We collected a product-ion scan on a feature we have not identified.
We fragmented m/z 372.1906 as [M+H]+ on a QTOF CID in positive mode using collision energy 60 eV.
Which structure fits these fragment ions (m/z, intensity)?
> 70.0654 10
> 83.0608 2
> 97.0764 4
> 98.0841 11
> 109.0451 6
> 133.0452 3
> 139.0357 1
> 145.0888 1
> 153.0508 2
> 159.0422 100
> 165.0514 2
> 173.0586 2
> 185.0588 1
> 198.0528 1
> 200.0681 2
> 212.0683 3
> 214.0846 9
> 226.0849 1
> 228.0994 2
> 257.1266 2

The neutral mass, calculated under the [M+H]+ assumption, is 372.1906 - 1.0073 = 371.1833 Da.
There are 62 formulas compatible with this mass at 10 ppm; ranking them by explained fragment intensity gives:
C18H24F3N3O2 +3.4 ppm, 99%
C18H27F2N3OS -2.6 ppm, 98%
C16H21N9O2 +4.0 ppm, 96%
C17H26FN3O5 -6.3 ppm, 96%
C13H22FN9O3 +1.0 ppm, 95%
Candidates C18H24F3N3O2 and C18H27F2N3OS explain the spectrum equally; C18H24F3N3O2 is correct (+3.4 ppm, RDBE 7).
Here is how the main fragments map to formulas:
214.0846 C11H11F3N+, loss of C7H14N2O2
159.0422 C8H6F3+, loss of C10H19N3O2
109.0451 C7H6F+, loss of C11H19F2N3O2
98.0841 C5H10N2+, loss of C13H15F3NO2
70.0654 C4H8N+, loss of C14H17F3N2O2
Substructure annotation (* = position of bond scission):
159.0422 *Cc1cccc(C(F)(F)F)c1
So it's O=C(CN1CCN(Cc2cccc(C(F)(F)F)c2)CC1)N1CCOCC1, which fits C18H24F3N3O2.
